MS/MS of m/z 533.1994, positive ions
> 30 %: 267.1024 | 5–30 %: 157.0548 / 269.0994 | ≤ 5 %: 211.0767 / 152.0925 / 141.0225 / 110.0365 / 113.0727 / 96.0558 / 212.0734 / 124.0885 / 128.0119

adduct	[2M+H]+
formula	C10H14N6OS
fragments	267.1024 C10H15N6OS+; 211.0767 C7H11N6S+; 157.0548 C5H9N4S+
name	4-cyclopropyl-5-{[(5-ethyl-1,2,4-oxadiazol-3-yl)methyl]sulfanyl}-4H-1,2,4-triazol-3-amine
smiles	CCc1nc(CSc2nnc(N)n2C2CC2)no1
instrument	Bruker timsTOF Pro 2
collision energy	stepped 20/40/60 eV
ccs	228.1
